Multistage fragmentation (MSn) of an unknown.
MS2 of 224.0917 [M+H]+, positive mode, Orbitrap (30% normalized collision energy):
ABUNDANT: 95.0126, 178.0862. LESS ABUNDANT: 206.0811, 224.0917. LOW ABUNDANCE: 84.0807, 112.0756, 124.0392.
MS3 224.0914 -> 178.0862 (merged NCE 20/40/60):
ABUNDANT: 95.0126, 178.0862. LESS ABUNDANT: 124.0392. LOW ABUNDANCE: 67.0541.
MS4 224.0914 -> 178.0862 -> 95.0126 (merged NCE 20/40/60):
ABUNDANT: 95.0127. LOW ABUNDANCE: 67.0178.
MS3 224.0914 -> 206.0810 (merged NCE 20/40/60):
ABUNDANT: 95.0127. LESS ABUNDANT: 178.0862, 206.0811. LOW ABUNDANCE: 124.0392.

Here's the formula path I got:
C11H14NO4+ -(CH2O2)-> C10H12NO2+ -(C5H9N)-> C5H3O2+
C11H14NO4+ -(H2O)-> C11H12NO3+
Question: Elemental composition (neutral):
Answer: C11H13NO4
Question: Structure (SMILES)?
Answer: O=C(O)C1CCN(C(=O)c2ccco2)CC1
